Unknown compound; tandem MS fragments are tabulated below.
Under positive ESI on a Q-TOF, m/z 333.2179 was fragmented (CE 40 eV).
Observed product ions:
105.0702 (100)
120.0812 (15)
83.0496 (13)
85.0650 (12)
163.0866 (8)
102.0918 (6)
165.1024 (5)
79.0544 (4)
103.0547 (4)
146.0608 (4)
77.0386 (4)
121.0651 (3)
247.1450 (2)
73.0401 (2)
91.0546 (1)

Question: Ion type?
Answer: [M+H]+
Question: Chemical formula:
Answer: C19H28N2O3
Question: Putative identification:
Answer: 1-({3-[(cyclopentyloxy)methyl]phenyl}methyl)-3-(3-methyloxolan-3-yl)urea
Question: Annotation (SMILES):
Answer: c1ccc(CNC(=O)NC2(C)CCOC2)cc1COC1CCCC1
